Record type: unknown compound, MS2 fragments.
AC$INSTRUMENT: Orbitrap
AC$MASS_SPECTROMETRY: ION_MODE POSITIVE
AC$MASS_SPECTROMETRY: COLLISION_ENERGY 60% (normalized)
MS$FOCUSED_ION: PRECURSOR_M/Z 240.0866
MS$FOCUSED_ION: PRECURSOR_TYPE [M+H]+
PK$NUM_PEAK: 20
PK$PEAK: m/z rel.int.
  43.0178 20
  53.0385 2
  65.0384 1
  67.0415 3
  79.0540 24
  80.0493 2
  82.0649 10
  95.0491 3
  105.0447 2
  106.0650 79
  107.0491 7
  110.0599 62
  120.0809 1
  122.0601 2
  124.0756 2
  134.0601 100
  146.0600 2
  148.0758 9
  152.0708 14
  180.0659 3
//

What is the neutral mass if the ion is [M+H]+? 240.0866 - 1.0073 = 239.0793 Da.
There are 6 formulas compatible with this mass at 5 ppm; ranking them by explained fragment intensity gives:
C11H13NO5 -0.2 ppm, 99%
C6H14ClN5O3 +3.4 ppm, 49%
C9H15F2NO2S +0.7 ppm, 38%
C7H9F4N5 -0.4 ppm, 35%
C12H17NS2 -3.8 ppm, 35%
Note: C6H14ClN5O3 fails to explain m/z 106.0650, but C11H13NO5 accounts for it as C7H8N+.
Most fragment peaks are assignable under C11H13NO5, so it is kept (-0.2 ppm, RDBE 6).
Explaining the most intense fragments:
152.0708 C8H10NO2+, loss of C3H4O3
134.0601 C8H8NO+, loss of C3H6O4
110.0599 C6H8NO+, loss of C5H6O4
106.0650 C7H8N+, loss of C4H6O5
43.0178 C2H3O+, loss of C9H11NO4
Bond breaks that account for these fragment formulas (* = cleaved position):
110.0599 *c1c[nH]c(C(C)=O)c1*
The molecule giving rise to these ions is CC(=O)c1[nH]cc(CCC(=O)O)c1CC(=O)O (C11H13NO5).
Chemical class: Organooxygen compounds / Carbonyl compounds
